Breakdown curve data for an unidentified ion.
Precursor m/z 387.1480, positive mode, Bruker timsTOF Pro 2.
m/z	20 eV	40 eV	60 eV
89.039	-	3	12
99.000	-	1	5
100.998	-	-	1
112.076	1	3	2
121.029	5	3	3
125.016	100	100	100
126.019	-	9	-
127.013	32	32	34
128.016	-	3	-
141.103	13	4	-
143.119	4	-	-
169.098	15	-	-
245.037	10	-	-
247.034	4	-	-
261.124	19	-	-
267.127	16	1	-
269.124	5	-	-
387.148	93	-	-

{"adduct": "[M+H]+", "fragments": "261.124 C14H17N2O3+; 169.098 C8H13N2O2+; 141.103 C7H13N2O+; 125.016 C7H6Cl+; 89.039 C7H5+", "formula": "C21H23ClN2O3", "smiles": "CN1CCOC2CN(C(=O)c3ccccc3OCc3ccc(Cl)cc3)CC21"}
